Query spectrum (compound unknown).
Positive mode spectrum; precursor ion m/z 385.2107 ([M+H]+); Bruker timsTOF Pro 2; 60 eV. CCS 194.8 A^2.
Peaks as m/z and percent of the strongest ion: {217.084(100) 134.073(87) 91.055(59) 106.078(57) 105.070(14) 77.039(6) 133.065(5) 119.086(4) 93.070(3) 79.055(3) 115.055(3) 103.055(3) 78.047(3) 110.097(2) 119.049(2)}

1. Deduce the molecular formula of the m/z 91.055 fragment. C7H7+
2. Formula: C20H27F3N2O2
3. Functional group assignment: amide, primary amine, benzene ring, trifluoromethyl
4. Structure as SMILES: Cc1cc(CN(C)C(=O)C2(N)CC3(CCC3)C2)cc(C)c1OCC(F)(F)F
